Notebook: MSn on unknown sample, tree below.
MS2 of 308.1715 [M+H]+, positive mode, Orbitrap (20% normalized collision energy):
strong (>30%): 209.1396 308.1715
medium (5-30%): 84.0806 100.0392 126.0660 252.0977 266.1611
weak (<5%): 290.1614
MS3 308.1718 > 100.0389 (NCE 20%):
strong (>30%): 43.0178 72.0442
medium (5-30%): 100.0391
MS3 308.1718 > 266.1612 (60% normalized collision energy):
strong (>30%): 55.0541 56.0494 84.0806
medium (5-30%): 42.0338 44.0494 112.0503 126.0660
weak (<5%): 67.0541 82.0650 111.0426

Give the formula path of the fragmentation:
C14H22N5O3+ -(C10H16N4O)-> C4H6NO2+
C14H22N5O3+ -(C2H2O)-> C12H20N5O2+
Q: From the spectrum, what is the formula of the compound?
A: C14H21N5O3
Q: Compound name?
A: N-(2-{4-[(3-METHOXYPYRAZIN-2-YL)AMINO]PIPERIDIN-1-YL}-2-OXOETHYL)ACETAMIDE
Q: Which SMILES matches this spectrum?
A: COc1nccnc1NC1CCN(C(=O)CNC(C)=O)CC1
